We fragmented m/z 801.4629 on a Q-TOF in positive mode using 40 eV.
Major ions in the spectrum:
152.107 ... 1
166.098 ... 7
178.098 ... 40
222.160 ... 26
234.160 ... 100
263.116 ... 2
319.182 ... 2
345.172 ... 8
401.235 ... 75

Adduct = [2M+H]+
Formula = C22H29FN4O2
Groups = amide; lactam; benzene ring; pyrazole; aryl fluoride
Smiles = CC(C(=O)NCC1CC(=O)N(C(C)(C)C)C1c1cnn(C)c1)c1ccccc1F
